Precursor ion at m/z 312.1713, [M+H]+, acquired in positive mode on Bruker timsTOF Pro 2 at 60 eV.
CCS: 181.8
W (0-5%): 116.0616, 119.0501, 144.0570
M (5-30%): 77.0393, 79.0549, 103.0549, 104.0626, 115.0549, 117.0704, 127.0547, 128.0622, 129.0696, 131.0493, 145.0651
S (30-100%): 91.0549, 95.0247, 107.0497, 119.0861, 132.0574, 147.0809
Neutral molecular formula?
C18H21N3O2
Top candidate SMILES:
O=C(NC1CCc2cc(O)ccc2C1)c1ccnn1C1CCC1
